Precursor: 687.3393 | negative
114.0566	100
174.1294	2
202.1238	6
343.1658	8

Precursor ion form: [2M-H]-. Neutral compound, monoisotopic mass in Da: 344.1736. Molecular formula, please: C19H24N2O4. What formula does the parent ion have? C38H47N4O8-. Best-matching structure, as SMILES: C1CC(C(=O)O)CN1C(=O)C1CCN(c2ccc(C(C)C)cc2)C1=O. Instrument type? Bruker timsTOF Pro 2. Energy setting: 60 eV. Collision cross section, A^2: 265.4.
